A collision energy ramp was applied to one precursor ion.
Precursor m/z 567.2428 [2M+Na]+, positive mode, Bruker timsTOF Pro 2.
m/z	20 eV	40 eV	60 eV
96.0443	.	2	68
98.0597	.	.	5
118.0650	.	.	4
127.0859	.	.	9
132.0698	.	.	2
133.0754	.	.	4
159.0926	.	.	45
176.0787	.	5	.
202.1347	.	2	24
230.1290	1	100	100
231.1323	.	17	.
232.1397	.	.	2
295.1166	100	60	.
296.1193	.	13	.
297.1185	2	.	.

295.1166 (C14H16N4NaO2+) is most intense at low collision energy but is overtaken by 230.1290 (C13H16N3O+) at high collision energy.
- Fragment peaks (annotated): 295.1166 C14H16N4NaO2+, 230.1290 C13H16N3O+, 202.1347 C12H16N3+, 96.0443 C5H6NO+
- So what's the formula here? C14H16N4O2
- SMILES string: CN1CCC(N(C)c2nc(-c3ccccc3)no2)C1=O
